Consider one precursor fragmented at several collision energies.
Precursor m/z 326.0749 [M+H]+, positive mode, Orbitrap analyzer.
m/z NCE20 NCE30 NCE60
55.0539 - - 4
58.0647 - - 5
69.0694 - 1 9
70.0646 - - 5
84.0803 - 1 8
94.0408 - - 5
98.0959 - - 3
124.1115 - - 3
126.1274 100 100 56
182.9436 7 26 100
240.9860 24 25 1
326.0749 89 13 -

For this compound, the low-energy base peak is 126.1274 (C8H16N+) and the high-energy base peak is 182.9436 (C7H4BrO+).
Question: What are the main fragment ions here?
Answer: 240.9860 C10H10BrO2+, 182.9436 C7H4BrO+, 126.1274 C8H16N+
Question: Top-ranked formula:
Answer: C15H20BrNO2
Question: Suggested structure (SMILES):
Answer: CC(CN1CCCCC1)OC(=O)c1ccccc1Br
